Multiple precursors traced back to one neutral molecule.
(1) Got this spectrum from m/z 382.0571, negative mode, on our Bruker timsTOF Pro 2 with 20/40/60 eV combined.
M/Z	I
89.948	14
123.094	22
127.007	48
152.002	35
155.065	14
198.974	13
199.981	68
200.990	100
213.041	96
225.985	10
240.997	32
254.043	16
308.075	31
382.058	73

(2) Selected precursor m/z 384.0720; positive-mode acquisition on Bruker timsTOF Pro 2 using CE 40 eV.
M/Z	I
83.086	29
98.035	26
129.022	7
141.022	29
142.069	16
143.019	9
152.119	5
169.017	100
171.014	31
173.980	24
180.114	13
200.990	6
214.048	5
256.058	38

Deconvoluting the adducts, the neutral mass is 383.0644 from 382.0571 as [M-H]-, 383.0647 from 384.0720 as [M+H]+.
Formula: C15H18ClN5OS2
Fragments: from the [M+H]+ precursor, 256.058 C10H14N3OS2+; 200.990 C5H5N4OS2+; 173.980 C4H4N3OS2+; 129.022 C5H6ClN2+; 83.086 C6H11+
Smiles: O=C(CSc1nnc(NC2CCCCC2)s1)Nc1ccc(Cl)cn1
